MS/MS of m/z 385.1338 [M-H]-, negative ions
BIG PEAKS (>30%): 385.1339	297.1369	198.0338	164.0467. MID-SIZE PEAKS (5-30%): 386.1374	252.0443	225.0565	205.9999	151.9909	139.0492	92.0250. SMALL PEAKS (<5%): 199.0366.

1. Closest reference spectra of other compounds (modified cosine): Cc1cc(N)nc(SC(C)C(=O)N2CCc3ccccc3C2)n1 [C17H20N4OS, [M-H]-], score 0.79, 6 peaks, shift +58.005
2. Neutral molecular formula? C19H22N4O3S
3. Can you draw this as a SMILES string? CCOC(=O)c1cnc(SC(C)C(=O)N2CCc3ccccc3C2)nc1N
4. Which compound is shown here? ethyl 4-amino-2-{[1-oxo-1-(1,2,3,4-tetrahydroisoquinolin-2-yl)propan-2-yl]sulfanyl}pyrimidine-5-carboxylate
5. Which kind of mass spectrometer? Bruker timsTOF Pro 2
6. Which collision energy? stepped 20/40/60 eV
7. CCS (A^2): 195.4
